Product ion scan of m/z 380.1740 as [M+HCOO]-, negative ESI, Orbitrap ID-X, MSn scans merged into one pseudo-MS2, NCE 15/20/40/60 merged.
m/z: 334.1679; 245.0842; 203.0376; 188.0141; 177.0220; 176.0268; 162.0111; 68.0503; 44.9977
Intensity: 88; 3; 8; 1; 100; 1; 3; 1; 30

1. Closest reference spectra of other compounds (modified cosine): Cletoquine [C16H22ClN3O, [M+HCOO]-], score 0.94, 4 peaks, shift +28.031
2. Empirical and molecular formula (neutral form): C18H26ClN3O
3. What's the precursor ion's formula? C19H27ClN3O3-
4. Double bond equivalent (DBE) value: 7
5. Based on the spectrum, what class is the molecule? Quinolines and derivatives / Aminoquinolines and derivatives
6. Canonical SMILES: CCN(CCO)CCCC(C)Nc1ccnc2cc(Cl)ccc12
7. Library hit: Hydroxychloroquine
